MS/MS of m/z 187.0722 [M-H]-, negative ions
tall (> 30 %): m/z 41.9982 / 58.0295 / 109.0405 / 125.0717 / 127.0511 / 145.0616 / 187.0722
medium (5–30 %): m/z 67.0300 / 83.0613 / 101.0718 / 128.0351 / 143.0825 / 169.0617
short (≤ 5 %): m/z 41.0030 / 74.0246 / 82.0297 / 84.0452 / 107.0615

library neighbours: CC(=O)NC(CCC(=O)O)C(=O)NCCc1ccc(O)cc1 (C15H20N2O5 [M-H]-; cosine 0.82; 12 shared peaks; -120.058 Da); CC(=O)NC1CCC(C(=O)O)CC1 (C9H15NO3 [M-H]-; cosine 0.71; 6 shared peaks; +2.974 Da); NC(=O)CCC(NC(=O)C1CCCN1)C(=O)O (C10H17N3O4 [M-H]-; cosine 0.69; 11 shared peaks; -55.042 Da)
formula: C7H12N2O4
fragments: 169.0617 C7H9N2O3-, 145.0616 C5H9N2O3-, 128.0351 C5H6NO3-, 127.0511 C5H7N2O2-, 125.0717 C6H9N2O-, 109.0405 C5H5N2O-, 58.0295 C2H4NO-, 41.9982 CNO-
class: Amino acids, peptides, and analogues
smiles: CC(=O)NC(CCC(N)=O)C(=O)O
name: N-Acetyl-L-glutamine
reported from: Caenorhabditis elegans
instrument: Orbitrap ID-X, MSn scans merged into one pseudo-MS2
collision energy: stepped or merged NCE 20/30/40/60
